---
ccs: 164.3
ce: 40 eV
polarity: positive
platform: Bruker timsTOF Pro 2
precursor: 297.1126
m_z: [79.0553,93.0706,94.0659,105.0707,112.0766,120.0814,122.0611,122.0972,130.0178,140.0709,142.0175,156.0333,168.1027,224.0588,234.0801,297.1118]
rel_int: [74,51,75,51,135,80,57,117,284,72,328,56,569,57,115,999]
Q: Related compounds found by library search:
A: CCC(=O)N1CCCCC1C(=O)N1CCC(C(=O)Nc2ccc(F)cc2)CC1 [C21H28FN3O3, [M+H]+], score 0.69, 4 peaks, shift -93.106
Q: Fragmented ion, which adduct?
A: [M+H]+
Q: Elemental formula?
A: C13H17ClN4O2
Q: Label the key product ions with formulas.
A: 168.1027 C9H14NO2+, 142.0175 C5H5ClN3+, 130.0178 C4H5ClN3+
Q: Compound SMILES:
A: O=C1NCC(O)CC12CCN(c1ncncc1Cl)CC2
